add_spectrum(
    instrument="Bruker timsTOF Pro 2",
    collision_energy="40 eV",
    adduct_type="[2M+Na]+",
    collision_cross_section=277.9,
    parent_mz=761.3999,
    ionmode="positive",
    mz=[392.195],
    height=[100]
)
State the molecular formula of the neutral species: C21H27N3O3
